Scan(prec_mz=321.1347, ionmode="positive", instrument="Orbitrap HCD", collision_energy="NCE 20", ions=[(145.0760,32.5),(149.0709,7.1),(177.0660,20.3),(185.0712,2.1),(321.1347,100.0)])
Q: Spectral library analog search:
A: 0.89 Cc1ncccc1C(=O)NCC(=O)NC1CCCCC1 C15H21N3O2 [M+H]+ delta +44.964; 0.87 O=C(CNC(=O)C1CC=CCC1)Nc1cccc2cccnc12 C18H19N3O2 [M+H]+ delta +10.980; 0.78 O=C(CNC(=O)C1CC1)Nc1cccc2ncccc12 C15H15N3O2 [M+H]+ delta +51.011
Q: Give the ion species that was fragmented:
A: [M+H]+
Q: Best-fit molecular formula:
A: C18H16N4O2
Q: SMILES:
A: O=C(Cn1nc(C2CC2)ccc1=O)Nc1cccc2ncccc12
